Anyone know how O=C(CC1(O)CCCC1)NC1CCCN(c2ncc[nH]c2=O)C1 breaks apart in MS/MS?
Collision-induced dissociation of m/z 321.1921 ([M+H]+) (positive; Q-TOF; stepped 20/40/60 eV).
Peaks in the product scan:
303.1823=100% C16H23N4O2+
178.0982=80% C9H12N3O+
150.0669=32% C7H8N3O+
124.0511=26% C5H6N3O+
321.1927=19% C16H25N4O3+
221.1037=13% C10H13N4O2+
81.0703=11% C6H9+
195.1246=9% C9H15N4O+
109.0657=7% C7H9O+
192.1384=6% C12H18NO+
84.0811=6% C5H10N+
97.0402=5% C4H5N2O+
79.0546=4% C6H7+
137.0714=4% C7H9N2O+
136.0513=3% C6H6N3O+
149.0679=3%
112.0510=3% C4H6N3O+
161.0718=2% C9H9N2O+
CCS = 176.1
